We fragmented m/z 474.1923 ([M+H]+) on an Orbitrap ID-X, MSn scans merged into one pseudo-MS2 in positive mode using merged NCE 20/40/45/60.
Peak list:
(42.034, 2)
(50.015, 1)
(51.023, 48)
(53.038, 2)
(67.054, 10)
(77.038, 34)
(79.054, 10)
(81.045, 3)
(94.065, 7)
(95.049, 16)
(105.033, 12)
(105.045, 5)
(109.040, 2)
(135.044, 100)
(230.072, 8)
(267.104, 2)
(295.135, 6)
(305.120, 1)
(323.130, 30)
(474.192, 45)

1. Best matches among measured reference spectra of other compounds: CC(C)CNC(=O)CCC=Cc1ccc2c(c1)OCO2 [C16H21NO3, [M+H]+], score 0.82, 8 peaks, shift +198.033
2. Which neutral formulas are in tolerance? C18H36NO9PS (+0.4 ppm), C24H26F3N5S (-2.3 ppm), C26H24FN5O3 (-2.7 ppm), C15H30Cl2FN9O3 (+3.7 ppm), C21H33ClF4NO2P (-4.9 ppm); 112 CHNOPSFCl formulas within 5 ppm
3. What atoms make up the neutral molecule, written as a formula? C26H24FN5O3
4. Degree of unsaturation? 17
5. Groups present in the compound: amide; benzene ring; piperidine; pyrazole; aryl fluoride
6. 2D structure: O=C(NCc1ccc2c(c1)OCO2)C1CCCN(c2nccn3nc(-c4ccc(F)cc4)cc23)C1
7. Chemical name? N-[(2H-1,3-BENZODIOXOL-5-YL)METHYL]-1-[2-(4-FLUOROPHENYL)PYRAZOLO[1,5-A]PYRAZIN-4-YL]PIPERIDINE-3-CARBOXAMIDE
